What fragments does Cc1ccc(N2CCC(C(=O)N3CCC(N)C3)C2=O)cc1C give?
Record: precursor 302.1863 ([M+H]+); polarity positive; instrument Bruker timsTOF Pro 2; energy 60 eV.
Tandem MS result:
big peaks, over 30%: [105.0705 [C8H9+]	130.0671 [C9H8N+]	131.0737 [C9H9N+]	132.0817 [C9H10N+]	134.0971 [C9H12N+]	144.0820 [C10H10N+]	145.0888 [C10H11N+]	146.0613 [C9H8NO+]]
mid-size peaks, 5 to 30%: [77.0391 [C6H5+]	91.0551 [C7H7+]	160.1130 [C11H14N+]	216.1025 [C13H14NO2+]]
